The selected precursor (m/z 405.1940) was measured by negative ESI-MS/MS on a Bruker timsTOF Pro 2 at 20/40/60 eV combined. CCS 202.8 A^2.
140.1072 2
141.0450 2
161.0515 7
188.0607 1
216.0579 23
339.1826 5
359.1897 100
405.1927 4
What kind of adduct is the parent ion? [M+HCOO]-
Molecular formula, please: C19H25FN4O2
Label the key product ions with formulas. 359.1897 C19H24FN4O2-; 339.1826 C19H23N4O2-; 216.0579 C11H7FN3O-; 161.0515 C9H6FN2-
What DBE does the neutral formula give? 9
Does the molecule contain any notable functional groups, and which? alcohol; urea; benzene ring; pyrrolidine; imidazole; aryl fluoride
SMILES: CCCC1(CO)CCN(C(=O)NCc2ccc(-n3ccnc3)c(F)c2)C1
